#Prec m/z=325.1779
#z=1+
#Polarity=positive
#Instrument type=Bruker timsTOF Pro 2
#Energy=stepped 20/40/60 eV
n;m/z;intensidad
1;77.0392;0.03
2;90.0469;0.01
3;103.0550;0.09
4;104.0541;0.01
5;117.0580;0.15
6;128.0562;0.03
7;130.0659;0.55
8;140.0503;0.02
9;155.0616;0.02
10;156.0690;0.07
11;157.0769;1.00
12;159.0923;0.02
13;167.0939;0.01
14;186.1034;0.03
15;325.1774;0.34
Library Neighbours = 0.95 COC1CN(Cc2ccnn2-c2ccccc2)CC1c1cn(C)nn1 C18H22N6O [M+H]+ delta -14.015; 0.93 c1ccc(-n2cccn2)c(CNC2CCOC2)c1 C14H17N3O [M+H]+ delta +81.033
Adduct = [M+H]+
Neutral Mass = 324.1699
Candidate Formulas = C17H20N6O (+2.4 ppm), C15H30FO2PS (+5.6 ppm), C16H24N2O5 (+6.5 ppm), C19H29ClS (+8.6 ppm), C10H25N6O4P (+9.7 ppm); 35 CHNOPSFCl formulas within 10 ppm
Formula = C17H20N6O
Fragments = 186.1034 C11H12N3+, 157.0769 C10H9N2+, 156.0690 C10H8N2+
Smiles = COC1CN(Cc2ccnn2-c2ccccc2)CC1c1c[nH]nn1
Name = 4-[(3S,4S)-4-methoxy-1-[(1-phenyl-1H-pyrazol-5-yl)methyl]pyrrolidin-3-yl]-1H-1,2,3-triazole
